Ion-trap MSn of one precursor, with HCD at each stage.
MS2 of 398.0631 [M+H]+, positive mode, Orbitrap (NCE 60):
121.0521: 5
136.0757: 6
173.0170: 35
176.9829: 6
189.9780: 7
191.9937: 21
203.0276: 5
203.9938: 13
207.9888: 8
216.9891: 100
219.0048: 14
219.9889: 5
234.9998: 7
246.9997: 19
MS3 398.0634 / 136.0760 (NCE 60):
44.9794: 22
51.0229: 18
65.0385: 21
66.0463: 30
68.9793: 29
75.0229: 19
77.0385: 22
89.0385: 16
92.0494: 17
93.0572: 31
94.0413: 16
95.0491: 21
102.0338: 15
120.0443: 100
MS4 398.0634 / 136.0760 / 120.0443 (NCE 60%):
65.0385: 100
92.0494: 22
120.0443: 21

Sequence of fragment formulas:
C19H16N3O3S2+, minus C11H6N2O2S2 gives C8H10NO+, minus CH4 gives C7H6NO+
{"formula": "C19H15N3O3S2", "smiles": "COc1ccccc1NC(=O)Cn1cnc2scc(-c3cccs3)c2c1=O"}
